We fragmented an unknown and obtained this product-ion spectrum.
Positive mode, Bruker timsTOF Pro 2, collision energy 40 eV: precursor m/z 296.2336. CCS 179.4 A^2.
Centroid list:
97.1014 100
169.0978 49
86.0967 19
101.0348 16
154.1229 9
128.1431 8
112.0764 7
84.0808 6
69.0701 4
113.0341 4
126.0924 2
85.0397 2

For [M+H]+ the neutral molecule weighs 296.2336 - 1.0073 = 295.2263.
6 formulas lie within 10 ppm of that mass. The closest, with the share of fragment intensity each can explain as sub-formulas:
C9H29N9S -1.1 ppm, 83%
C16H29N3O2 +1.2 ppm, 100%
C11H30ClN7 +4.1 ppm, 34%
C9H26FN9O +6.4 ppm, 83%
C14H28F3N3 +9.5 ppm, 61%
C9H29N9S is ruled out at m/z 101.0348, a fragment that C16H29N3O2 explains as C3H5N2O2+.
Formula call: C16H29N3O2 | +1.2 ppm | RDBE 4
Main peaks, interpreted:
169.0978 C8H13N2O2+, loss of C8H17N
154.1229 C9H16NO+, loss of C7H14N2O
128.1431 C8H18N+, loss of C8H12N2O2
112.0764 C6H10NO+, loss of C10H20N2O
101.0348 C3H5N2O2+, loss of C13H25N
97.1014 C7H13+, loss of C9H17N3O2
86.0967 C5H12N+, loss of C11H18N2O2
84.0808 C5H10N+, loss of C11H20N2O2; tetrahydropyridinium (piperidine type)
69.0701 C5H9+, loss of C11H21N3O2
Pretty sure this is CC1CCC(N(C)C(=O)NCC(=O)N2CCCCC2)CC1 - formula checks out as C16H29N3O2.
